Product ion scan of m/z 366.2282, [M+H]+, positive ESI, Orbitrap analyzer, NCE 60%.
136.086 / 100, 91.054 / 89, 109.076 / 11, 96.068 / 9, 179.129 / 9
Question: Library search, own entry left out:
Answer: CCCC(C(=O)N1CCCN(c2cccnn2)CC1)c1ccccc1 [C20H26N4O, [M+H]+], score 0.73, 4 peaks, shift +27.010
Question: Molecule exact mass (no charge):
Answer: 365.2216
Question: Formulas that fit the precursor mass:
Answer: C17H32FNO6 (-1.2 ppm), C21H27N5O (-1.7 ppm), C18H36FNOS2 (-3.6 ppm), C14H32N5O4P (+4.7 ppm), C18H28FN5O2 (-4.9 ppm); 13 CHNOPSFCl formulas within 5 ppm
Question: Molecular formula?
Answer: C21H27N5O
Question: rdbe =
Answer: 11
Question: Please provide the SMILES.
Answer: C=CCCC(NC(=O)N1CCN(c2nccnc2C)CC1)c1ccccc1
